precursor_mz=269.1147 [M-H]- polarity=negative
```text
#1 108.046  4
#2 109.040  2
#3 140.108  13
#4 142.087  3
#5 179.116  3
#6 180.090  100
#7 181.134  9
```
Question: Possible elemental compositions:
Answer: C11H24FO2PS (+0.4 ppm), C12H18N2O5 (+1.5 ppm), C13H14N6O (-3.5 ppm), C12H18F4O2 (-8.6 ppm); 21 CHNOPSFCl formulas within 10 ppm
Question: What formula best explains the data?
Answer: C12H18N2O5
Question: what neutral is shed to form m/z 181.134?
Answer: C2O4
Question: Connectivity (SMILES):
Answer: CN1C(=O)OCC1C(=O)N1CCC(C)(C(=O)O)CC1
Question: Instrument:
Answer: Bruker timsTOF Pro 2
Question: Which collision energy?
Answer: 40 eV
Question: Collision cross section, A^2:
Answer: 165.1
